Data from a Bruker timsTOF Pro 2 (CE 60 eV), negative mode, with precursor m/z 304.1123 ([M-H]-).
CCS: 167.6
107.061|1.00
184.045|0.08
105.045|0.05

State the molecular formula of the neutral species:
C15H19N3O2S
Formula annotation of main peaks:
184.045 C8H10NO2S-; 107.061 C6H7N2-; 105.045 C6H5N2-
Functional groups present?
sulfonamide, benzene ring, pyrazole
What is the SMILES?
CCc1ccc(S(=O)(=O)N2Cc3c[nH]nc3C(C)C2)cc1
Substance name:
5-(4-ethylbenzenesulfonyl)-7-methyl-2H,4H,5H,6H,7H-pyrazolo[4,3-c]pyridine
